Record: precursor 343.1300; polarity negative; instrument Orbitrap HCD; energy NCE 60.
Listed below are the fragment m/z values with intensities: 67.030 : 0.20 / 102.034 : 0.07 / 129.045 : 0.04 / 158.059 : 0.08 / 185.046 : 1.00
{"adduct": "[M-H]-", "formula": "C19H16N6O", "smiles": "O=C(Nc1cc(-c2ccncc2)[nH]n1)c1ccc(Cn2cccn2)cc1", "name": "4-[(1H-pyrazol-1-yl)methyl]-N-[3-(pyridin-4-yl)-1H-pyrazol-5-yl]benzamide"}
